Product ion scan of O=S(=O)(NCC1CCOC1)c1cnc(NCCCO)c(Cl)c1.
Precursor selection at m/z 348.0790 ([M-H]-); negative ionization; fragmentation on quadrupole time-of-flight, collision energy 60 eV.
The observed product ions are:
Tall: m/z 175.0878, 170.0028 [C5H4N3O2S-], 127.0062 [C5H4ClN2-], 103.0299 [C6H3N2-]
Medium: m/z 254.0602 [C10H12N3O3S-], 141.9939, 107.0475, 105.0441 [C6H5N2-]
